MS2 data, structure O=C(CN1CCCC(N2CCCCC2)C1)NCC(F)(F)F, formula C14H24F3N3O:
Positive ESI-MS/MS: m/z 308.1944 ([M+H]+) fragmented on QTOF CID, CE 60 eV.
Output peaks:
M/Z	68.049	79.054	80.050	81.057	82.065	83.073	84.081	92.031	94.065	96.081	112.037	193.095
relative abundance	11.1	2.7	4.7	7.6	7.4	3.8	4.3	4.0	4.6	100.0	12.7	2.7
label	C4H6N+	C6H7+	C5H6N+	C5H7N+	C5H8N+	C5H9N+	C5H10N+	C3H4F2N+	C6H8N+	C6H10N+	C3H5F3N+	C8H12F3N2+
Ion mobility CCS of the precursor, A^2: 166.2
